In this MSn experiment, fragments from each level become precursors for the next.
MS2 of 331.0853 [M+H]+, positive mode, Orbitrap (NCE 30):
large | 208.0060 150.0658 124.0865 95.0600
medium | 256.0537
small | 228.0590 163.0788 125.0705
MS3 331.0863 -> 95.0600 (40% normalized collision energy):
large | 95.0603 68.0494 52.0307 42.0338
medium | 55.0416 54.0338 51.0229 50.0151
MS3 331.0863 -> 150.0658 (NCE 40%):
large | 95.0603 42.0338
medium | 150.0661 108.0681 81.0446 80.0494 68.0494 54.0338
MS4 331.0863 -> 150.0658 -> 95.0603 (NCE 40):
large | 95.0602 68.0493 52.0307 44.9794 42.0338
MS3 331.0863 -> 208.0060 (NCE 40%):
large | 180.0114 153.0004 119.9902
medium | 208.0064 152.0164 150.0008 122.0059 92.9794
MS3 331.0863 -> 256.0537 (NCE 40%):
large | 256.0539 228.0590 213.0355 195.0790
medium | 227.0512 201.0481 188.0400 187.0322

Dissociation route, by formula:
C15H15N4O3S+ -(C10H8N2O3S)-> C5H7N2+
C15H15N4O3S+ -(C8H7NO2S)-> C7H8N3O+ -(C2HNO)-> C5H7N2+
C15H15N4O3S+ -(C6H9N3)-> C9H6NO3S+
C15H15N4O3S+ -(C2H5NO2)-> C13H10N3OS+
formula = C15H14N4O3S
smiles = O(C)C(=O)c1cc2[nH]c(C(=O)N3Cc4cnn(C)c4C3)cc2s1
